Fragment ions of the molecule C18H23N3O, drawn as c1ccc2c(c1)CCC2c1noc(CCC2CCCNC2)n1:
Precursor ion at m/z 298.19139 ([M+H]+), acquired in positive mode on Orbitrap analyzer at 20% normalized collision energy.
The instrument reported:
big peaks (> 30 %) | 298.19155
mid-size peaks (5–30 %) | 117.06969,140.10679,182.12869
small peaks (≤ 5 %) | 96.08055
